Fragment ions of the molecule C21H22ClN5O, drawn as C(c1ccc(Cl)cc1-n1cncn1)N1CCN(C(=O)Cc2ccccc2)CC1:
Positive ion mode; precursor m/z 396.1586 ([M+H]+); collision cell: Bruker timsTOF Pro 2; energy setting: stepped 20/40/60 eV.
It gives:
396.160 (100), 192.033 (72), 157.064 (57), 278.118 (15), 91.055 (9), 165.022 (5), 188.108 (3), 130.053 (3), 103.042 (2)
